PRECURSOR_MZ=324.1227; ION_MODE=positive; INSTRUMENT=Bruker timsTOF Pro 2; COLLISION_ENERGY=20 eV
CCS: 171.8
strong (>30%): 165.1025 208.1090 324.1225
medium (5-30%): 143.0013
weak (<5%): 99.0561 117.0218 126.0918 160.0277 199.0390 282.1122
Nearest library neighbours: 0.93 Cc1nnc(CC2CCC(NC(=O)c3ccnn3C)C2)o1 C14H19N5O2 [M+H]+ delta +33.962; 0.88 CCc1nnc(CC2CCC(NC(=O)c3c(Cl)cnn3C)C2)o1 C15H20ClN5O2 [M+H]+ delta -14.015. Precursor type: [M+H]+. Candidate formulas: C14H18ClN5O2 (+1.6 ppm), C8H18F4N5O2P (+6.2 ppm), C7H14F5N7O2 (+7.8 ppm); 52 CHNOPSFCl formulas within 10 ppm. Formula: C14H18ClN5O2. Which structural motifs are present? amide; pyrazole; aryl chloride. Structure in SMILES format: Cc1nnc(CC2CCC(NC(=O)c3c(Cl)cnn3C)C2)o1.
